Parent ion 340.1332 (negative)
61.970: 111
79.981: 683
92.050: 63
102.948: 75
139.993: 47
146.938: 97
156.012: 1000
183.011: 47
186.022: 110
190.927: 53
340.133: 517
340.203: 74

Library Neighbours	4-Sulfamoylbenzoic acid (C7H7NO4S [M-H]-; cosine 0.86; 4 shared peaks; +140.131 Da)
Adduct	[M-H]-
Candidate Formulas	C15H23N3O4S (-1.3 ppm), C12H21F2N3O6 (+1.9 ppm), C17H24ClNO4 (+3.2 ppm), C16H24NO5P (+3.7 ppm), C12H24FN3O5S (-4.7 ppm); 26 CHNOPSFCl formulas within 5 ppm
Formula	C15H23N3O4S
Fragments	186.022 C7H8NO3S-, 183.011 C8H7O3S-, 156.012 C6H6NO2S-, 92.050 C6H6N-, 79.981 H2NO2S-, 61.970 NOS-
Class	Benzenoids > Benzene and substituted derivatives > Benzenesulfonamides
Smiles	CCN1CCCC1CNC(=O)c1cc(S(N)(=O)=O)ccc1OC
Name	Levosulpiride
Instrument	Orbitrap ID-X
Collision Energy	stepped or merged NCE 20/30/45/60
